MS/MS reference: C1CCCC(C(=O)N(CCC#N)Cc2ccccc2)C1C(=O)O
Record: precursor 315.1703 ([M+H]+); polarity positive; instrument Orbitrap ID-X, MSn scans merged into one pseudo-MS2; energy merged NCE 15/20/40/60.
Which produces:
91.054[1000]
297.160[458]
65.038[160]
161.107[136]
81.070[39]
315.170[26]
